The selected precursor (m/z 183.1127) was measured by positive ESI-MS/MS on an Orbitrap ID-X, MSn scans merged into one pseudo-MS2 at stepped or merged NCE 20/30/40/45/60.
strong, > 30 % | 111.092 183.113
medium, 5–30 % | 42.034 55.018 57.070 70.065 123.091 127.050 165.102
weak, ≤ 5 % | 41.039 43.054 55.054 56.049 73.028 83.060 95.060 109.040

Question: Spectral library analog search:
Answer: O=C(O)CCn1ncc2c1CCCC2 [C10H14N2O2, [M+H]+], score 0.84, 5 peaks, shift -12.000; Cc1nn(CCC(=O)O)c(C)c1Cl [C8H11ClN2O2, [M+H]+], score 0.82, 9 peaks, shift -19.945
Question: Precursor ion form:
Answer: [M+H]+
Question: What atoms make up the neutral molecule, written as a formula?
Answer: C9H14N2O2
Question: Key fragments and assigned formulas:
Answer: 165.102 C9H13N2O+; 123.091 C7H11N2+; 111.092 C6H11N2+
Question: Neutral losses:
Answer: H2O (water) to 165.102; C2H4O2 (acetic acid) to 123.091
Question: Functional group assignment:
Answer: carboxylic acid, pyrazole
Question: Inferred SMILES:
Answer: Cc1nn(CCC(=O)O)c(C)c1C
Question: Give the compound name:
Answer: 3-(3,4,5-trimethyl-1H-pyrazol-1-yl)propanoic acid
